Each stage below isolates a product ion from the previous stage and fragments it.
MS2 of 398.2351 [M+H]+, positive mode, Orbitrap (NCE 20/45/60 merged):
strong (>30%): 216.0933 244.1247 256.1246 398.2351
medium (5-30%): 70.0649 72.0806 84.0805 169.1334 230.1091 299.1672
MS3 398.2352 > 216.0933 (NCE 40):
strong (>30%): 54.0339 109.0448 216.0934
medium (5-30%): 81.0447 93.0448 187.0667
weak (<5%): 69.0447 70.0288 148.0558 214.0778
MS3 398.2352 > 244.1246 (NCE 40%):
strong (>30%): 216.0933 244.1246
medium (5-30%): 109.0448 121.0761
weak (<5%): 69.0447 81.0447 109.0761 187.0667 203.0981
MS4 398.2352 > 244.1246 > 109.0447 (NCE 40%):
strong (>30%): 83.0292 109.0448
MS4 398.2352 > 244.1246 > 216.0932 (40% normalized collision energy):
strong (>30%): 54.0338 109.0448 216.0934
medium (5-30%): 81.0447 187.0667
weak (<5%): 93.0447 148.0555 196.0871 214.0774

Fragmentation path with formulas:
C22H29FN5O+ -(C10H18N2O)-> C12H11FN3+
C22H29FN5O+ -(C8H14N2O)-> C14H15FN3+ -(C7H9N3)-> C7H6F+
C22H29FN5O+ -(C8H14N2O)-> C14H15FN3+ -(C2H4)-> C12H11FN3+
1. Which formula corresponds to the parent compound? C22H28FN5O
2. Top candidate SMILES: O=C(CN1CCCN(c2ccnc(Cc3ccc(F)cc3)n2)CC1)N1CCCC1
